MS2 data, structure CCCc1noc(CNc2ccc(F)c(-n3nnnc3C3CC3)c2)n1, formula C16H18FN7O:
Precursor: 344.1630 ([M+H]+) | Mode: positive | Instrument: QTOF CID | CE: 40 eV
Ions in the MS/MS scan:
110.0406 147 (C6H5FN+)
137.0516 306
150.0597 203
156.0689 269
157.0767 457
164.0624 117 (C8H7FN3+)
175.0674 477
176.0748 602
184.0875 146 (C11H10N3+)
189.0777 304
190.0788 171 (C10H9FN3+)
204.0936 1000 (C11H11FN3+)
Ion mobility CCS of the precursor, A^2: 181.6
